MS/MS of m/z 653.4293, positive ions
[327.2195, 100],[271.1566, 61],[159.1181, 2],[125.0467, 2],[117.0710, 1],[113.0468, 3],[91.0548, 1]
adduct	[2M+H]+
formula	C19H26N4O
precursor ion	C38H53N8O2+
fragments	327.2195 C19H27N4O+, 271.1566 C15H19N4O+
smiles	CC1(c2ccccc2)CCCN(C(=O)c2ncn(C(C)(C)C)n2)C1
instrument	Bruker timsTOF Pro 2
collision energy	stepped 20/40/60 eV
ccs	258.1
